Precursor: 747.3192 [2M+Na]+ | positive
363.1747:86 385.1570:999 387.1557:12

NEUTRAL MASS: 362.1664
FORMULA: C19H26N2O3S
INSTRUMENT: Bruker timsTOF Pro 2
COLLISION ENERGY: stepped 20/40/60 eV
CCS: 271.6
